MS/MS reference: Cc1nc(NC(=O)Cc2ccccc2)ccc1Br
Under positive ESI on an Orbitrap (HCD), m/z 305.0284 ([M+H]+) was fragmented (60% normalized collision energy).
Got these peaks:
strong (>30%): 91.0539 [C7H7+] 186.9865 [C6H8BrN2+]
medium (5-30%): 108.0679 [C6H8N2+] 142.9489 169.9599 [C6H5BrN+] 187.9706
